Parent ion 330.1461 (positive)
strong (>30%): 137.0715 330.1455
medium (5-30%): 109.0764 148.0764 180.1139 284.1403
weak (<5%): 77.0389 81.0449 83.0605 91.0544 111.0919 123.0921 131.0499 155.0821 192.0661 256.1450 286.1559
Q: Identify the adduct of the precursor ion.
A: [M+H]+
Q: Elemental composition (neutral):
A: C17H19N3O4
Q: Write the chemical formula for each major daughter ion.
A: 180.1139 C9H14N3O+, 148.0764 C9H10NO+, 137.0715 C7H9N2O+
Q: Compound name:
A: 4-(3-ethyl-1-methyl-1H-pyrazole-5-carbonyl)-2,3,4,5-tetrahydro-1,4-benzoxazepine-5-carboxylic acid
Q: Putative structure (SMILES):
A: CCc1cc(C(=O)N2CCOc3ccccc3C2C(=O)O)n(C)n1
Q: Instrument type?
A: Bruker timsTOF Pro 2
Q: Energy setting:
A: stepped 20/40/60 eV
